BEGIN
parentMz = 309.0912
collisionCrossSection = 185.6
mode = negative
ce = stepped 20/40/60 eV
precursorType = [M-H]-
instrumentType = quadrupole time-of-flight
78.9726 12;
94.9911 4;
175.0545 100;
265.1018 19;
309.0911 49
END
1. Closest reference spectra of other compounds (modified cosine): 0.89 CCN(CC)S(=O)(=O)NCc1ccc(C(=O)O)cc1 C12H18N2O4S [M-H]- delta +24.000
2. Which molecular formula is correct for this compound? C14H18N2O4S
3. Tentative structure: C12CCC(C1)CN2S(=O)(=O)NCc1ccc(C(=O)O)cc1
